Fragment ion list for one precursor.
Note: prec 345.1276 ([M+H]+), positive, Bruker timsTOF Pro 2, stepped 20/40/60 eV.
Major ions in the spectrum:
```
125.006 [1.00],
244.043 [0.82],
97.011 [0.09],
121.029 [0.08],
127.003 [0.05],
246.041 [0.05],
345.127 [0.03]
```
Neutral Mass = 344.1195
Precursor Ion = C18H21N2O3S+
Fragments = 244.043 C13H10NO2S+, 125.006 C6H5OS+, 97.011 C5H5S+
Formula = C18H20N2O3S
Rdbe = 10
Groups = amide; benzene ring; thiophene
Smiles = s1cc(C)c(C(=O)Nc2ccc(C(=O)NC3CCOCC3)cc2)c1
